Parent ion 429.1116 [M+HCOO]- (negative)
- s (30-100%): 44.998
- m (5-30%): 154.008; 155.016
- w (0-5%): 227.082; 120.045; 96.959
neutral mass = 384.1144
candidate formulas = C13H22F5O5P (+2.3 ppm), C20H20N2O4S (-2.6 ppm), C10H21ClF4N6OS (+3.1 ppm), C18H19F3N2O2S (+3.8 ppm), C11H19F6N4O2P (-4.1 ppm); 82 CHNOPSFCl formulas within 5 ppm
formula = C20H20N2O4S
precursor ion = C21H21N2O6S-
smiles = c1(C(=O)NCc2ccco2)ccc(N(C)S(=O)(=O)c2ccc(C)cc2)cc1
instrument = Orbitrap ID-X
collision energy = NCE 60%
